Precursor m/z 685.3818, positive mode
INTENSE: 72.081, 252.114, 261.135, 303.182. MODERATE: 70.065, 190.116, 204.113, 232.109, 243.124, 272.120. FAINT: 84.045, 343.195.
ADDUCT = [2M+H]+
NEUTRAL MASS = 342.1867
FORMULA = C16H24F2N4O2
PRECURSOR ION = C32H49F4N8O4+
SMILES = CC(C)Cn1cc(NC(=O)C2CC(=O)N(C(C)C)C2)c(C(F)F)n1
INSTRUMENT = Bruker timsTOF Pro 2
COLLISION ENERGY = 60 eV
CCS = 259.8
